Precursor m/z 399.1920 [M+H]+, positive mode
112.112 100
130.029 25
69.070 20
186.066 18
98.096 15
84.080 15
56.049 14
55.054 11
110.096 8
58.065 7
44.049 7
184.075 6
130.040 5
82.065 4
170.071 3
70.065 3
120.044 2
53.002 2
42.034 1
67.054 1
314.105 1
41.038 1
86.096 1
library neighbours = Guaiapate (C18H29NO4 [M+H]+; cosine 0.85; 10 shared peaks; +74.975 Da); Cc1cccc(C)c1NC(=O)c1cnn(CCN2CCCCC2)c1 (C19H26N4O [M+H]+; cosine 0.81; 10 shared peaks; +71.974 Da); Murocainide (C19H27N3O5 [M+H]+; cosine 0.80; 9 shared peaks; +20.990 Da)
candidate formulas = C22H32ClFOS (+0.2 ppm), C23H22N6O (-2.0 ppm), C17H27ClF4N4 (-3.3 ppm); 44 CHNOPSFCl formulas within 5 ppm
formula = C23H22N6O
diagnostic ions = 84.080 = tetrahydropyridinium (piperidine type)
smiles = N#Cc1ccc(-c2nc(-c3ccc4c(c3)ncn4CCN3CCCCC3)no2)cc1
name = 4-(3-{1-[2-(PIPERIDIN-1-YL)ETHYL]-1H-1,3-BENZODIAZOL-5-YL}-1,2,4-OXADIAZOL-5-YL)BENZONITRILE
instrument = Orbitrap ID-X
collision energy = 60% (normalized)
